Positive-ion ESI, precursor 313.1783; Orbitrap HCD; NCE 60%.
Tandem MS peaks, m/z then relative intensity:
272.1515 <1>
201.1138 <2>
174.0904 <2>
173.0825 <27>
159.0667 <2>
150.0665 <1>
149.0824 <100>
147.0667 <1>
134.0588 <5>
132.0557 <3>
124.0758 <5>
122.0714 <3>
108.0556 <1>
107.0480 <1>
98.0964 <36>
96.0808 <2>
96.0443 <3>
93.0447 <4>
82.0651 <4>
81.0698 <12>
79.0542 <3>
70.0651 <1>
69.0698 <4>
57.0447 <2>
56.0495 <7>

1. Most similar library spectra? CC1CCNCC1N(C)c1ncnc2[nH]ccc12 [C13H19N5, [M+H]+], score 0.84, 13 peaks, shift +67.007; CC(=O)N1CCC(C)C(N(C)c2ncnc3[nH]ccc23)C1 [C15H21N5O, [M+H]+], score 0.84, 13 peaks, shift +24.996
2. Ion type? [M+H]+
3. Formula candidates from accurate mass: C15H24F4O2 (-0.7 ppm), C15H25ClN4O (-2.1 ppm), C13H29O6P (+2.7 ppm), C12H28N2O5S (-2.8 ppm), C16H20N6O (+3.7 ppm); 15 CHNOPSFCl formulas within 5 ppm
4. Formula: C16H20N6O
5. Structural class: N-acylpiperidines
6. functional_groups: amide, nitrile, piperidine, pyrimidine
7. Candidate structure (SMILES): CC1CCN(C(=O)CC#N)CC1N(C)c1ncnc2[nH]ccc12
8. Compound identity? Tofacitinib
